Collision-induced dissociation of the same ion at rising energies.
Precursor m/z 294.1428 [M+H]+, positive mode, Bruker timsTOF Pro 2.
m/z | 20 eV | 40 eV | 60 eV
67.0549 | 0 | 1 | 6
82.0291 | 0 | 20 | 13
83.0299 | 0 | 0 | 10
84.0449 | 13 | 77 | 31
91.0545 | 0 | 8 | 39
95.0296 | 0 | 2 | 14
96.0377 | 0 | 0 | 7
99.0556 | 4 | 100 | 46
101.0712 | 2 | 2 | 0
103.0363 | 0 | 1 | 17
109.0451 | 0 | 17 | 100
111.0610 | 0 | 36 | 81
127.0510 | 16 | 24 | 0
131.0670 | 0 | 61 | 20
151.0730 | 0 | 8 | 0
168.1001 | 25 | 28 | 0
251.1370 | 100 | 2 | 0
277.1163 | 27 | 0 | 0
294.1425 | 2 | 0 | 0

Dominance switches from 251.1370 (C11H18F3N2O+) to 109.0451 (C7H6F+) across the collision energy range.
FRAGMENTS: 277.1163 C12H16F3N2O2+; 251.1370 C11H18F3N2O+; 168.1001 C7H13F3N+; 131.0670 C7H9F2+; 127.0510 C5H7N2O2+; 109.0451 C7H6F+; 103.0363 C5H5F2+; 99.0556 C4H7N2O+
FORMULA: C12H18F3N3O2
SMILES: NC(=O)NC1(C(=O)NC2CCC(C(F)(F)F)CC2)CC1
